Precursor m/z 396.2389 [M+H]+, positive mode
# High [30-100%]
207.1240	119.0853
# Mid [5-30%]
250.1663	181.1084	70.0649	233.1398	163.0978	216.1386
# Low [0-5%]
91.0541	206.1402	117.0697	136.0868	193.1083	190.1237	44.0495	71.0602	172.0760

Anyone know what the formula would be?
C22H29N5O2
Characteristic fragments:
91.0541 = benzyl/tropylium
Contained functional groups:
amide; benzene ring; piperazine; morpholine; pyrimidine
Proposed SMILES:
CCc1cccc(CC(=O)N2CCN(c3cc(N4CCOCC4)ncn3)CC2)c1
Instrument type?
Orbitrap ID-X
Collision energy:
NCE 60%
